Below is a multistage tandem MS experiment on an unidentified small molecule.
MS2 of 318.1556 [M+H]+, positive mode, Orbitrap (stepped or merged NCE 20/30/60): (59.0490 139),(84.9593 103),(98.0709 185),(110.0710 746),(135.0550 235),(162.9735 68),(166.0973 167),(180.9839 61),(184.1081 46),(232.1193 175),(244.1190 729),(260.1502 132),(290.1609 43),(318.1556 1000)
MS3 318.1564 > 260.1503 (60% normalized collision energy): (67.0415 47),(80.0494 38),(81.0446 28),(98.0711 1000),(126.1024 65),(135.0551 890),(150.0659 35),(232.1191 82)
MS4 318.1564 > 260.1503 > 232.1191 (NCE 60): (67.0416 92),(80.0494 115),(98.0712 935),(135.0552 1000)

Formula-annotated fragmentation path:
C15H20N5O3+ -(C2H2O2)-> C13H18N5O+ -(C2H4)-> C11H14N5O+
FORMULA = C15H19N5O3
NAME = 2-ethoxy-N-(3-methyl-1-(4-oxo-4,5,6,7-tetrahydro-3H-cyclopenta(d)pyrimidin-2-yl)-1H-pyrazol-5-yl)acetamide
SMILES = CCOCC(=O)Nc1cc(C)nn1-c1nc(=O)c2c([nH]1)CCC2
